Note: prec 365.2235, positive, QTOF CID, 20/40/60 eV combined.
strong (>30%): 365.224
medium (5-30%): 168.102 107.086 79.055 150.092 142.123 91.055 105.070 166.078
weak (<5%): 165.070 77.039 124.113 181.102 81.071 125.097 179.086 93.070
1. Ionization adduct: [M+H]+
2. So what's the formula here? C23H28N2O2
3. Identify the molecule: N-(2-{[1,1'-biphenyl]-3-yl}ethyl)-6-(hydroxymethyl)-2-azabicyclo[2.2.2]octane-2-carboxamide
4. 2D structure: N1(C(=O)NCCc2cccc(-c3ccccc3)c2)CC2CCC1C(CO)C2
